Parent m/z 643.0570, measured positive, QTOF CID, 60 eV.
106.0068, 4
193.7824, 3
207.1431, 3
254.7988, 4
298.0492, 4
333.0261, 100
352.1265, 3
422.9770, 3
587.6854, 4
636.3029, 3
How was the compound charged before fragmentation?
[2M+Na]+
State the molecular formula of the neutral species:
C12H8F2N4O2S
Which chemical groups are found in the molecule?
sulfonamide, benzene ring, pyridine, aryl fluoride
Connectivity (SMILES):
O=S(=O)(Nc1nc2ccccn2n1)c1c(F)cccc1F
